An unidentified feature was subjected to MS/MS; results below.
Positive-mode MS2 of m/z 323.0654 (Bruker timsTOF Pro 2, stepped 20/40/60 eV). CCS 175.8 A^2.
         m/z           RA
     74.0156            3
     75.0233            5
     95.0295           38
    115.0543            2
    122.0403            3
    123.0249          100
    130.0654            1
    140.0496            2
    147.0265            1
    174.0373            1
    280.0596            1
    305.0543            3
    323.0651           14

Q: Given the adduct [M+H]+, what is the neutral mass? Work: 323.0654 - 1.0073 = 322.0581 Da.
How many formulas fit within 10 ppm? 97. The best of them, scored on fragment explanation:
C18H11FN2OS +1.6 ppm, 100%
C15H12F2N2O2S -2.0 ppm, 100%
C10H7FN8O4 +2.2 ppm, 100%
C8H9F3N8OS +2.8 ppm, 100%
Both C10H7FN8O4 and C18H11FN2OS rationalize the MS/MS pattern to the same extent, and the correct formula is C18H11FN2OS (+1.6 ppm, RDBE 14).
Annotated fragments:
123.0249 C7H4FO+, loss of C11H8N2S
95.0295 C6H4F+, loss of C12H8N2OS
75.0233 C6H3+, loss of C12H9FN2OS
Substructure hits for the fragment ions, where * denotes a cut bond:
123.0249 *C(=O)c1ccc(F)cc1
95.0295 *c1ccc(F)cc1
75.0233 *c1ccccc1
Assigned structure N#Cc1cc(-c2ccccc2)sc1NC(=O)c1ccc(F)cc1; molecular formula C18H11FN2OS.
